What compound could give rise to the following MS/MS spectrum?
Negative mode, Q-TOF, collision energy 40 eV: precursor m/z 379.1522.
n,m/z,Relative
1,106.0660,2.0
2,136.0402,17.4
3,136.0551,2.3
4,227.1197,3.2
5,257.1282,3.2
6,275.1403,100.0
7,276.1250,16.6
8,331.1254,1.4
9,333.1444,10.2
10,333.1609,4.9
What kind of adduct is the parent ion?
[M+HCOO]-
What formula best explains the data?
C17H22N2O5
Molecular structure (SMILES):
NC(=O)COc1cccc(C(=O)N2CCOC3(CCCOC3)C2)c1
